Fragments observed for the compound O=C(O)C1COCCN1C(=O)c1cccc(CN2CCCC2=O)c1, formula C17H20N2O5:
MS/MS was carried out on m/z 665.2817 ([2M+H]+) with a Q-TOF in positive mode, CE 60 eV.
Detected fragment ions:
119.051/9;
202.086/100;
203.080/5;
207.039/3;
220.099/3
Collision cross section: 238.4
